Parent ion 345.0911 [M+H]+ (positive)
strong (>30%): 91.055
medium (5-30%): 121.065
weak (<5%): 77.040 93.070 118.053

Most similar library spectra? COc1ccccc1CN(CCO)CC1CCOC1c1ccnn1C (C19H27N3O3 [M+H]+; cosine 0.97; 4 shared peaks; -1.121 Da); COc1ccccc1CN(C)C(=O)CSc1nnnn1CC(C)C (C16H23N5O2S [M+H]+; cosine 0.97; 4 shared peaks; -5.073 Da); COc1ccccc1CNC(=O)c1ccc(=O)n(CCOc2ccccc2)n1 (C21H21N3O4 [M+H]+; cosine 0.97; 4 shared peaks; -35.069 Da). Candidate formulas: C12H19F2O7P (+0.5 ppm), C13H23F2O2PS2 (-2.0 ppm), C17H16N2O4S (+2.2 ppm), C14H15ClF2N4O2 (-3.9 ppm); 102 CHNOPSFCl formulas within 10 ppm. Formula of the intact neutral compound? C17H16N2O4S. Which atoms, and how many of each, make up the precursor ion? C17H17N2O4S+. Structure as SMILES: COc1ccccc1Cc1nc(-c2ccc(S(C)(=O)=O)cc2)no1. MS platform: Bruker timsTOF Pro 2. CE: 60 eV. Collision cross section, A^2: 184.4.
